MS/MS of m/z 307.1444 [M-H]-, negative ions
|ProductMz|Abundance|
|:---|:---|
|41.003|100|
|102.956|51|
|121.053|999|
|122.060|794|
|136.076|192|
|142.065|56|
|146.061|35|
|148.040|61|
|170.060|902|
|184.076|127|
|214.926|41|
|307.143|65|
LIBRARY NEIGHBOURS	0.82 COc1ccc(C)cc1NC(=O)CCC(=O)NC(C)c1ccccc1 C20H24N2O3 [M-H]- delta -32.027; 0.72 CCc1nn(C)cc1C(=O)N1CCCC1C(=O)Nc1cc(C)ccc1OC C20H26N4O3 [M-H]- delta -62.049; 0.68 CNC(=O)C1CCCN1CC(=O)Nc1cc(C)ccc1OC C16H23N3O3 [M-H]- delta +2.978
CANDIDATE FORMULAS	C14H21ClN6 (+0.2 ppm), C11H24N4O4S (-0.5 ppm), C11H21F5N2O2 (-2.1 ppm), C19H20N2O2 (-2.6 ppm), C10H22FN6O2P (-3.0 ppm); 13 CHNOPSFCl formulas within 5 ppm
FORMULA	C19H20N2O2
SMILES	COc1ccc(C)cc1NC(=O)CCc1cccc2[nH]ccc12
NAME	3-(1H-INDOL-4-YL)-N-(2-METHOXY-5-METHYLPHENYL)PROPANAMIDE
INSTRUMENT	Orbitrap ID-X
COLLISION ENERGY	45% (normalized)
